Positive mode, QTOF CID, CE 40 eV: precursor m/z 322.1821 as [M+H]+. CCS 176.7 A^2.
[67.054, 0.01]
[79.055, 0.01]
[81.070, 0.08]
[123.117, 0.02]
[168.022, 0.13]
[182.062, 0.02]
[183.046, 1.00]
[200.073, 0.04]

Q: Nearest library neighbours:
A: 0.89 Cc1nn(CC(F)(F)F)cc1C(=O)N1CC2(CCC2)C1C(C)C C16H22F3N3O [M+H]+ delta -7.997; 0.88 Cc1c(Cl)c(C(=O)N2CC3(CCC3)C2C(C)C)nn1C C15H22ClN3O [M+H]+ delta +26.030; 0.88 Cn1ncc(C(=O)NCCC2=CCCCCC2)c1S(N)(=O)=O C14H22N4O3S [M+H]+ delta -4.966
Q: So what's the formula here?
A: C18H24FNO3
Q: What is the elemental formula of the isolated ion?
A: C18H25FNO3+
Q: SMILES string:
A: COc1ccc(F)c(OC)c1C(=O)NC1CC2CCCC(C2)C1
